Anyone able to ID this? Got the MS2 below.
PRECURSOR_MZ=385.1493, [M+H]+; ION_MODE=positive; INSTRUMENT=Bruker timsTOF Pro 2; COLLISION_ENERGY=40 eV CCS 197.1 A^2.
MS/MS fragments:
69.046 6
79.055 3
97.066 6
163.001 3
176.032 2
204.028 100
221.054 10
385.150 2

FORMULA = C17H19F3N4O3
SMILES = COc1ncc(C(=O)NC2CC(Cn3ccnc3)CC2O)cc1C(F)(F)F
